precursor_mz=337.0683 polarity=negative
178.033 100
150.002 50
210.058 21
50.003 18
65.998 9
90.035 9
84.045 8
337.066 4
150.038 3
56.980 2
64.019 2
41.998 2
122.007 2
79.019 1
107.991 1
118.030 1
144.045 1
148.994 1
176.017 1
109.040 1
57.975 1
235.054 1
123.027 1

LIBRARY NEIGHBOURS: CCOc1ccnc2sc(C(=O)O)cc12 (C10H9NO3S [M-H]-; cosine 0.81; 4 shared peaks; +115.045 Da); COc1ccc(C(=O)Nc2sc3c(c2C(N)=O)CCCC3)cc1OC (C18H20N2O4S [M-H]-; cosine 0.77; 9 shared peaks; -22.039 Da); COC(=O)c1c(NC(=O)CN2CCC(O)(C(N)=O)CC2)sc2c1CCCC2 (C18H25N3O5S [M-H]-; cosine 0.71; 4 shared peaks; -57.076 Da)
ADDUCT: [M-H]-
NEUTRAL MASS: 338.0759
FORMULA: C15H18N2O3S2
PRECURSOR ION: C15H17N2O3S2-
FRAGMENTS: 210.058 C10H12NO2S-, 178.033 C9H8NOS-, 150.002 C7H4NOS-, 84.045 C4H6NO-, 50.003 C3N-
DIAGNOSTIC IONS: 41.998 = cyanate
GROUPS: ester; amide; methoxy; thiophene
SMILES: COC(=O)c1c(NC(=S)NC(=O)C2CC2)sc2c1CCCC2
INSTRUMENT: Orbitrap ID-X, MSn scans merged into one pseudo-MS2
COLLISION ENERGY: NCE 20/30/40/60 merged
